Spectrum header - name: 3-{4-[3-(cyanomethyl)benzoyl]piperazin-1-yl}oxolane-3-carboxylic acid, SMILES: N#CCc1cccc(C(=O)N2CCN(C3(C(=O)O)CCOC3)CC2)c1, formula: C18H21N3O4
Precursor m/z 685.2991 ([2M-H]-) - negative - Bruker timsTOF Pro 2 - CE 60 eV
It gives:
268.145:999[C16H18N3O-] 342.146:424[C18H20N3O4-] 280.146:179[C17H18N3O-] 298.155:74[C17H20N3O2-] 185.072:40[C11H9N2O-]
Ion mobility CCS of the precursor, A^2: 269.5
